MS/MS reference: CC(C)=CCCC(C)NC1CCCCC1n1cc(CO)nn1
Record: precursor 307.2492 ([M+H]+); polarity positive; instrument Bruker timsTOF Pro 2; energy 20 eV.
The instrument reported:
s (over 30%): 169.134	208.206	307.250
m (5 to 30%): 98.097	126.128	151.123	154.123	261.233
